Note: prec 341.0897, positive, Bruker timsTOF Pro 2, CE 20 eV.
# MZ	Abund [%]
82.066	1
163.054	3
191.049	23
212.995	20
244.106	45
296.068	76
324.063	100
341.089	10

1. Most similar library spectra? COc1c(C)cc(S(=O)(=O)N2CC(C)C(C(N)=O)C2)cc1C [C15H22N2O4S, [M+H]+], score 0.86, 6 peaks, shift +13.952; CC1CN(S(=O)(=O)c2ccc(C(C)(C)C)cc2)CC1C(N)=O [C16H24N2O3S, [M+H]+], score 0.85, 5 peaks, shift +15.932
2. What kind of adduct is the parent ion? [M+H]+
3. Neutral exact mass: 340.0817
4. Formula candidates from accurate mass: C11H15F3N4O3S (+2.1 ppm), C12H22FN2O2PS2 (-5.9 ppm), C10H13N8O4P (+7.9 ppm); 100 CHNOPSFCl formulas within 10 ppm
5. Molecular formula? C11H15F3N4O3S
6. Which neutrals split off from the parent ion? H3N (ammonia) to 324.063; CH3NO (formamide (or NH3 + CO)) to 296.068
7. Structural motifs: amide, sulfonamide, pyrrolidine, pyrazole, trifluoromethyl
8. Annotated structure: CC1CN(S(=O)(=O)c2cnn(CC(F)(F)F)c2)CC1C(N)=O
